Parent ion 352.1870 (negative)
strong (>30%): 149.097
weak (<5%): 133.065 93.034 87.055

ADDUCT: [M+HCOO]-
FORMULA: C16H25N3O3
RDBE: 6
GROUPS: amide; urea; benzene ring
SMILES: CN(CC(N)=O)C(=O)NCCOc1ccccc1C(C)(C)C
INSTRUMENT: Bruker timsTOF Pro 2
COLLISION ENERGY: 60 eV
CCS: 201.3
